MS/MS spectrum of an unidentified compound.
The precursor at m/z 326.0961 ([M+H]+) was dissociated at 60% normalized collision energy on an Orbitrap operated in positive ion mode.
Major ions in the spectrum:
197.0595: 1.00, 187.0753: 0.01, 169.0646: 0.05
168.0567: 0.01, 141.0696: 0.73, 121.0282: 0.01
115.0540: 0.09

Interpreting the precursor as [M+H]+ gives M = 326.0961 - 1.0073, i.e. 325.0888 Da.
Formula: C17H15N3O2S, +1.0 ppm, RDBE 12 (one of 33 candidates at 5 ppm).
Consistent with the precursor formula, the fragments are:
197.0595 C13H9O2+, loss of C4H7N3S
169.0646 C12H9O+, loss of C5H7N3OS
141.0696 C11H9+, loss of C6H7N3O2S
Fragment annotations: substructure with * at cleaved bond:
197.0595 *C(=O)c1ccc(Oc2ccccc2)cc1
169.0646 *c1ccc(Oc2ccccc2)cc1
Top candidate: N-(5-ethyl-1,3,4-thiadiazol-2-yl)-4-phenoxybenzamide, C17H15N3O2S, SMILES c1ccccc1Oc1ccc(C(=O)Nc2nnc(CC)s2)cc1
